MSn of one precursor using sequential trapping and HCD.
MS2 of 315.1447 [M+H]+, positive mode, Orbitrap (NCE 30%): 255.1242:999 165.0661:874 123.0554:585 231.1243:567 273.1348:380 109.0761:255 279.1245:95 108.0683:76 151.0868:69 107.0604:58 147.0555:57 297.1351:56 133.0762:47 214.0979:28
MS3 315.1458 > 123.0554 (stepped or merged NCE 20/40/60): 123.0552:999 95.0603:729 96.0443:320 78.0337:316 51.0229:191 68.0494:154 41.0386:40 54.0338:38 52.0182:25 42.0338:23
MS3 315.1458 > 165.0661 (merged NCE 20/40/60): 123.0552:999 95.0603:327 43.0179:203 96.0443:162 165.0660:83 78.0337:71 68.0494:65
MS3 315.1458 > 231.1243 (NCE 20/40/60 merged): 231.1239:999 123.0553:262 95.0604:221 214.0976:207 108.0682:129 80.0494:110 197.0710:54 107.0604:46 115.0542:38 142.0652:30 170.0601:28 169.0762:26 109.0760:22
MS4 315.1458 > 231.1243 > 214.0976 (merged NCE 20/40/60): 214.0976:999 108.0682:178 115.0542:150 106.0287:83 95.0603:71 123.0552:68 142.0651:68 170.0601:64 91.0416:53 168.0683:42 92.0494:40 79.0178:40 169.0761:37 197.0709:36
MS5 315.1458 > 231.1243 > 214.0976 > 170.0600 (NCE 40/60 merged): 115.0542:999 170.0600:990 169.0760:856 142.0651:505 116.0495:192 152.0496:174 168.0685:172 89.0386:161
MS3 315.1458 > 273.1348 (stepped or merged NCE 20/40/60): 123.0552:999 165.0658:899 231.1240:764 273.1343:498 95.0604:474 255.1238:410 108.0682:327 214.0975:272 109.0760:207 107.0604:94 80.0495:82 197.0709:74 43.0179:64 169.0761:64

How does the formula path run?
C16H19N4O3+ -(C10H12N2O2)-> C6H7N2O+
C16H19N4O3+ -(C8H10N2O)-> C8H9N2O2+
C16H19N4O3+ -(C4H4O2)-> C12H15N4O+ -(H3N)-> C12H12N3O+ -(CH4N2)-> C11H8NO+
C16H19N4O3+ -(C2H2O)-> C14H17N4O2+
Question: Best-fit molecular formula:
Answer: C16H18N4O3
Question: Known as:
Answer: N-{4-[4-(acetylamino)-3-aminophenoxy]-2-aminophenyl}acetamide
Question: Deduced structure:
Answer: CC(=O)Nc1ccc(Oc2ccc(NC(C)=O)c(N)c2)cc1N
